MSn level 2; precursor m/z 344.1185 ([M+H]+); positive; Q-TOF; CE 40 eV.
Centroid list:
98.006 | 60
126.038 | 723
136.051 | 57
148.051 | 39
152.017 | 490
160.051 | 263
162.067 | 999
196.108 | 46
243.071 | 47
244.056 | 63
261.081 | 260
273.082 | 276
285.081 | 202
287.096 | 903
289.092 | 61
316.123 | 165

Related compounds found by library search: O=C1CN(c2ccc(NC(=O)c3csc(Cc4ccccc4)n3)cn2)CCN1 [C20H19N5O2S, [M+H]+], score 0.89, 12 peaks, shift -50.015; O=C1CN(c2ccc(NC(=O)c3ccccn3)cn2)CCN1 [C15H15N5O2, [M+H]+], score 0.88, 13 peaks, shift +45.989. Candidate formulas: C11H20F2N3O5P (+1.0 ppm), C16H17N5O2S (+2.7 ppm), C8H22ClN9S2 (-4.6 ppm), C13H13N9O3 (-8.5 ppm); 73 CHNOPSFCl formulas within 10 ppm. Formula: C16H17N5O2S. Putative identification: 2-cyclopropyl-N-[6-(3-oxopiperazin-1-yl)pyridin-3-yl]-1,3-thiazole-4-carboxamide. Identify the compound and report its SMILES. O=C1CN(c2ccc(NC(=O)c3csc(C4CC4)n3)cn2)CCN1.
